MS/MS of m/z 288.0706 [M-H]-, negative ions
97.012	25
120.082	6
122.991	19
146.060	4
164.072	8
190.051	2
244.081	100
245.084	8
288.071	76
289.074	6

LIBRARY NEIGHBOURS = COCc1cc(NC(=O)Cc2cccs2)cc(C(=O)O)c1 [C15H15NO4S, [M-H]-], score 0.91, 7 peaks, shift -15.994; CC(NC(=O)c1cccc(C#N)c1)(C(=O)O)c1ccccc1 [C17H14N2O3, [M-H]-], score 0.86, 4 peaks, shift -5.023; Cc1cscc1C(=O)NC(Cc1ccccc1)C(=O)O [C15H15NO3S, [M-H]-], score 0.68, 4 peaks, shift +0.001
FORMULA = C15H15NO3S
PRECURSOR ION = C15H14NO3S-
FRAGMENTS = 244.081 C14H14NOS-, 122.991 C6H3OS-, 97.012 C5H5S-
SMILES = Cc1cc(C)c(C(=O)O)cc1NC(=O)Cc1ccsc1
INSTRUMENT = Bruker timsTOF Pro 2
COLLISION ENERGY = 20 eV
